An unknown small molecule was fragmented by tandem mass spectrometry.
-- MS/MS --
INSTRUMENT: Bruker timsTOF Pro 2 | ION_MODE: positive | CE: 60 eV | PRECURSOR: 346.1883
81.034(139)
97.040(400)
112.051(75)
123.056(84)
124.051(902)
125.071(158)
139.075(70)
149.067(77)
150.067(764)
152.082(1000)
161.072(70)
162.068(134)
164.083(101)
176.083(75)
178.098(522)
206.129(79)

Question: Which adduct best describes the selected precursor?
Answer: [M+H]+
Question: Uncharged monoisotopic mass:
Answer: 345.1801
Question: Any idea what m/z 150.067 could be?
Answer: C7H8N3O+
Question: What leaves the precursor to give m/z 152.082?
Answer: C10H14N2O2
Question: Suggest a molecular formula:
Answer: C17H23N5O3
Question: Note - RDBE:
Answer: 9
Question: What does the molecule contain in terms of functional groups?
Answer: aniline nitrogen; urea; piperidine; furan
Question: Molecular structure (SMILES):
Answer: CCn1ccnc(N2CCC(NC(=O)NCc3ccoc3)CC2)c1=O
